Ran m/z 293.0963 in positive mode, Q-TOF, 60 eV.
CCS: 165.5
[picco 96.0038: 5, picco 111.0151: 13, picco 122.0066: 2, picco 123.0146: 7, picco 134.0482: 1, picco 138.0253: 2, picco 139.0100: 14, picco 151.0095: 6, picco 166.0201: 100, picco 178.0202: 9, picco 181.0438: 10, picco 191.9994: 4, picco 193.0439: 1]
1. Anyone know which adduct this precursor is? [M+H]+
2. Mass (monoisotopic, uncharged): 292.0882
3. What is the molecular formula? C14H16N2O3S
4. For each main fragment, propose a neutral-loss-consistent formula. 181.0438 C8H9N2OS+; 178.0202 C8H6N2OS+; 166.0201 C7H6N2OS+; 151.0095 C7H5NOS+; 123.0146 C6H5NS+
5. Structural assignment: COc1cccc2sc(NC(=O)C3CCCOC3)nc12
